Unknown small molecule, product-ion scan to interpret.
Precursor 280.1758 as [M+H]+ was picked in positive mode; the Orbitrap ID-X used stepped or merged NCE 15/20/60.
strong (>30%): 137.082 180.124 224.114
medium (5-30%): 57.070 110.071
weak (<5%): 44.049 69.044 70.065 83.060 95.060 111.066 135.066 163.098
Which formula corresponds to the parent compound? C13H21N5O2
Name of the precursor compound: tert-butyl 4-(5-aminopyrimidin-2-yl)piperazine-1-carboxylate
Canonical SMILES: CC(C)(C)OC(=O)N1CCN(c2ncc(N)cn2)CC1
